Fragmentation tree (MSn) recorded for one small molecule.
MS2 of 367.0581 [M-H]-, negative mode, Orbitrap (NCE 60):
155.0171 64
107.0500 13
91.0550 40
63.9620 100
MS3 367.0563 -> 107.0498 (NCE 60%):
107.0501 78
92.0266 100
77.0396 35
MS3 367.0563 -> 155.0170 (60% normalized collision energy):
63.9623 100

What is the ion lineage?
C19H15N2O2S2- -(C12H8N2S)-> C7H7O2S-
- Molecular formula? C19H16N2O2S2
- SMILES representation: Cc1ccc(S(=O)(=O)Nc2cc(-c3ccc(C#N)s3)ccc2C)cc1
